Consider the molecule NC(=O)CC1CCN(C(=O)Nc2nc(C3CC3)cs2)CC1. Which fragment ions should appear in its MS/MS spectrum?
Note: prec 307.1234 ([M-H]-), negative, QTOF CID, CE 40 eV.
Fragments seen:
up to 5%	105.046 [C6H5N2-]
5 to 30%	139.034 [C6H7N2S-]
over 30%	141.104 [C7H13N2O-] 209.105
Ion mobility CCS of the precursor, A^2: 175.4
